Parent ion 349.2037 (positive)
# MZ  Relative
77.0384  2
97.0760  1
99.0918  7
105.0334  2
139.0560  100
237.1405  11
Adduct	[M+H]+
Formula	C18H25FN4O2
Fragments	237.1405 C13H18FN2O+; 139.0560 C8H8FO+; 99.0918 C5H11N2+
Groups	methoxy; tertiary amine; benzene ring; piperazine; aryl fluoride
Smiles	COc1ccc(CN2CCN(Cc3nnc(C(C)C)o3)CC2)cc1F
Name	1-[(3-fluoro-4-methoxyphenyl)methyl]-4-{[5-(propan-2-yl)-1,3,4-oxadiazol-2-yl]methyl}piperazine
Instrument	Bruker timsTOF Pro 2
Collision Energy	40 eV
Ccs	184.3
